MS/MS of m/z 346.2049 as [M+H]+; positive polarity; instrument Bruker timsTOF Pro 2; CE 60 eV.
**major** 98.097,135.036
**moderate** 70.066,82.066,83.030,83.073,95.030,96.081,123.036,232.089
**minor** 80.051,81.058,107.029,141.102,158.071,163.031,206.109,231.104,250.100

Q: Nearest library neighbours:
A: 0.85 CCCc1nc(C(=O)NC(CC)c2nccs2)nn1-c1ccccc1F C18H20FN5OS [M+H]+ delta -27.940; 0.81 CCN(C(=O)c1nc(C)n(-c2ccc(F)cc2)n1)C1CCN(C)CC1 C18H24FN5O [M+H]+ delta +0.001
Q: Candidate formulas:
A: C17H31NO4S (+0.7 ppm), C17H29ClFN3O (-2.0 ppm), C18H24FN5O (+3.3 ppm), C21H23N5 (+6.6 ppm), C12H29F2N5O2S (-9.8 ppm); 25 CHNOPSFCl formulas within 10 ppm
Q: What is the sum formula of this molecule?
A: C18H24FN5O
Q: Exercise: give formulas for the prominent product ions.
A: 232.089 C12H11FN3O+; 98.097 C6H12N+; 96.081 C6H10N+; 83.073 C5H9N+; 70.066 C4H8N+
Q: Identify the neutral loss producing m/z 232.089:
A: C6H14N2
Q: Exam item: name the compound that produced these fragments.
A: 1-(2-fluorophenyl)-N-(1-methylpiperidin-4-yl)-5-propyl-1H-1,2,4-triazole-3-carboxamide
Q: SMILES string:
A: CCCc1nc(C(=O)NC2CCN(C)CC2)nn1-c1ccccc1F
